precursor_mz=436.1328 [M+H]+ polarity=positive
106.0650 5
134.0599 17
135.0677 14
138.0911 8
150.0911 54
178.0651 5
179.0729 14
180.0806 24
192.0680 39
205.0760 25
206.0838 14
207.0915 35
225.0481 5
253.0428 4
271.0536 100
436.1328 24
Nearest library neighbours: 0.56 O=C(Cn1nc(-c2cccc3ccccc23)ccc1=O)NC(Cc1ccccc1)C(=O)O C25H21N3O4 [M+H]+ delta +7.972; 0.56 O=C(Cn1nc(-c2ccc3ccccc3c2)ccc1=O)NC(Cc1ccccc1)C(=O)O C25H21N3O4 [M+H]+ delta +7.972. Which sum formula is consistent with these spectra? C23H21N3O4S. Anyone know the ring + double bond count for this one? 15. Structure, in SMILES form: COc1ccc(C)cc1NC(=O)CN1N=C(c2ccccc2)c2ccccc2S1(=O)=O. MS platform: Orbitrap ID-X, MSn scans merged into one pseudo-MS2. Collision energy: NCE 20/30/40/60 merged.
